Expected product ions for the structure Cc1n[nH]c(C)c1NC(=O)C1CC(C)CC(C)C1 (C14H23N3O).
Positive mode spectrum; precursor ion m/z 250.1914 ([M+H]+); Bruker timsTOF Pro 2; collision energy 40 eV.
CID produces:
67.0554:2.4 "C5H7+"; 68.0508:3.1 "C4H6N+"; 69.0709:90.4 "C5H9+"; 83.0859:3.7 "C6H11+"; 95.0612:100.0 "C5H7N2+"; 110.0720:2.8 "C5H8N3+"; 111.1176:34.8 "C8H15+"; 112.0877:23.2 "C5H10N3+"; 121.1016:2.5 "C9H13+"; 122.0711:6.1 "C6H8N3+"; 156.1385:9.9 "C9H18NO+"; 250.1919:17.0 "C14H24N3O+"
Ion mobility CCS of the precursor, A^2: 171.7
